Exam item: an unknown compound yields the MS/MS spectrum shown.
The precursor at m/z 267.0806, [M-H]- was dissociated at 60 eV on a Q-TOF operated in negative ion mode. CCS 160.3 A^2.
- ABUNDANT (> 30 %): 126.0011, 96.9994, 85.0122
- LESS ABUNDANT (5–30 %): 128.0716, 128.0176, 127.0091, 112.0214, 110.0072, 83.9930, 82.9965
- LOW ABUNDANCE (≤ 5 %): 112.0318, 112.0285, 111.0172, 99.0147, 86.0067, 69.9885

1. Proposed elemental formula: C12H16N2O3S
2. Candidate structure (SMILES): CC1(C(=O)O)CCN(C(=O)CCc2cscn2)C1
